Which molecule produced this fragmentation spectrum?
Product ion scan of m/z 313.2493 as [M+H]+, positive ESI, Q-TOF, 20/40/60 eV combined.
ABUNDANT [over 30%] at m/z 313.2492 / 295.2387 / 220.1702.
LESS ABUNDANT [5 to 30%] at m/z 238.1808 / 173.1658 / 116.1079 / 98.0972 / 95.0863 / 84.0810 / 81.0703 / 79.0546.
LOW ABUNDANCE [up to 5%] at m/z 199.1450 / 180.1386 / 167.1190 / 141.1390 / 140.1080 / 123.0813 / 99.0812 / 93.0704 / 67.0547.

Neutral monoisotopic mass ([M+H]+): 313.2493 - 1.0073 = 312.2420 Da
Within 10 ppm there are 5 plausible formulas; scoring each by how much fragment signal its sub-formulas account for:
C17H32N2O3 +2.3 ppm, 82%
C15H29FN6 -5.6 ppm, 27%
C17H32F4 -6.4 ppm, 0%
C10H29FN8O2 +7.3 ppm, 30%
C12H30F2N6O -9.3 ppm, 18%
Of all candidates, C17H32N2O3 explains the product ions best (+2.3 ppm, RDBE 3).
Observed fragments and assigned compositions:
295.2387 C17H31N2O2+, loss of water (H2O)
238.1808 C14H24NO2+, loss of C3H9NO
220.1702 C14H22NO+, loss of C3H11NO2
173.1658 C9H21N2O+, loss of C8H12O2
116.1079 C6H14NO+, loss of C11H19NO2
98.0972 C6H12N+, loss of C11H21NO3
95.0863 C7H11+, loss of C10H22N2O3
84.0810 C5H10N+, loss of C12H23NO3
81.0703 C6H9+, loss of C11H24N2O3
The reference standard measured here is 2-(1-hydroxycyclohexyl)-1-[4-(2-methoxyethyl)-3,5-dimethylpiperazin-1-yl]ethan-1-one, C17H32N2O3, C1(C)CN(C(=O)CC2(O)CCCCC2)CC(C)N1CCOC.
